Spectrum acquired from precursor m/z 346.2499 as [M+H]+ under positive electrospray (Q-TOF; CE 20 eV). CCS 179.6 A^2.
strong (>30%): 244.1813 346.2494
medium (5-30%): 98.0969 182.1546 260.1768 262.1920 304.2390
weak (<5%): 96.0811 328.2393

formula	C20H31N3O2
smiles	CC(=O)Nc1cc(NCC2CCN(C(=O)C(C)(C)C)CC2)ccc1C
